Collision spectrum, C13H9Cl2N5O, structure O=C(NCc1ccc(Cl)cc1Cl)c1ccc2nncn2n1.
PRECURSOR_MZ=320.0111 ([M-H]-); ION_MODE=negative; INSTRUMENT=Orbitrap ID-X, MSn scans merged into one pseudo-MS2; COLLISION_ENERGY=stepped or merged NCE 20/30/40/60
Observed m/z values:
(40.0191 10) [C2H2N-] / (50.0034 14) / (64.0192 13) / (91.0300 8) / (92.0254 13) / (119.0361 100) [C5H3N4-] / (149.0468 7) [C6H5N4O-] / (320.0109 5) [C13H8Cl2N5O-]
